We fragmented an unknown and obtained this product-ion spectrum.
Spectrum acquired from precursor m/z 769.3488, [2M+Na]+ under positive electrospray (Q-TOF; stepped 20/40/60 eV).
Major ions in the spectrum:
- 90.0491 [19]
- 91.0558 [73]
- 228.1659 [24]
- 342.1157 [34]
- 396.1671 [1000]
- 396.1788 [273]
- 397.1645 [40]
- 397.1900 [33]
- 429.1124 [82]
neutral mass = 373.1790
precursor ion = C46H46N6NaO4+
formula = C23H23N3O2
rdbe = 14
smiles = c1cccc(CC)c1NC(=O)CNC(=O)c1ccc(-c2ccccc2)nc1C
